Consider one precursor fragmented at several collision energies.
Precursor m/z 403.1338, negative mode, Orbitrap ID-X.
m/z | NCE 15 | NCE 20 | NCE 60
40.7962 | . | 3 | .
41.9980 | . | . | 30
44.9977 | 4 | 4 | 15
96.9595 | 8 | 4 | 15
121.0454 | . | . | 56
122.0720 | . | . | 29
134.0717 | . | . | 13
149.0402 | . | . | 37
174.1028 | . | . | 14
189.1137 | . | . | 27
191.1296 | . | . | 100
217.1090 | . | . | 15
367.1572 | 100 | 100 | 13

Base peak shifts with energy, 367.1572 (C20H20FN4O2-) first, then 191.1296 (C10H15N4-) at the top of the ramp.
Which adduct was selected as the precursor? [M+Cl]-. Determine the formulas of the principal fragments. 367.1572 C20H20FN4O2-, 217.1090 C11H13N4O-, 191.1296 C10H15N4-, 189.1137 C10H13N4-, 174.1028 C10H12N3-, 134.0717 C7H8N3-, 122.0720 C6H8N3-, 121.0454 C8H6F-. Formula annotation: C20H21FN4O2. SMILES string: Cc1c(C(=O)N2CCCC(c3n[nH]c(C4CC4)n3)C2)oc2ccc(F)cc12.
